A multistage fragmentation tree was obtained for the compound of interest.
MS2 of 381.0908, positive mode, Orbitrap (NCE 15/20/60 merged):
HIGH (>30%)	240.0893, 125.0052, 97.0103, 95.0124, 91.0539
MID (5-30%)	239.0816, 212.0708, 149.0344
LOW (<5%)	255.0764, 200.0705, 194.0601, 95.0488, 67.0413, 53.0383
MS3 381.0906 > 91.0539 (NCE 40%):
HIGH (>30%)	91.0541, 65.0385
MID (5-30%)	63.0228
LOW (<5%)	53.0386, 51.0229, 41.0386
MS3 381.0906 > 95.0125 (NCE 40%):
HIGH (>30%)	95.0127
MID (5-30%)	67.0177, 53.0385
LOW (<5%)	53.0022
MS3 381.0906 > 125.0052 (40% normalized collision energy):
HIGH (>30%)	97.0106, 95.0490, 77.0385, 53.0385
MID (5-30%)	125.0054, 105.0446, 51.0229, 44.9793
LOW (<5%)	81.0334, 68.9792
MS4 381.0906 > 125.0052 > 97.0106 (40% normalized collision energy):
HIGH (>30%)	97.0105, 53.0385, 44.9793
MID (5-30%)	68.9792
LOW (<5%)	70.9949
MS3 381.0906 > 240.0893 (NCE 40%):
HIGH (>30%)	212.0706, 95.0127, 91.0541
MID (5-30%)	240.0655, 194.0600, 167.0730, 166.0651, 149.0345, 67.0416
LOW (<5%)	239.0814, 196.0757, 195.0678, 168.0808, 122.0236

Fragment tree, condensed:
C20H17N2O4S+ -(C13H10N2O4S)-> C7H7+
C20H17N2O4S+ -(C14H12N2O3)-> C6H5OS+ -(CO)-> C5H5S+
C20H17N2O4S+ -(C6H5O2S)-> C14H12N2O2+
{"adduct": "[M+H]+", "formula": "C20H16N2O4S", "smiles": "O=S(=O)(c1ccccc1)c1nc(-c2ccco2)oc1NCc1ccccc1"}
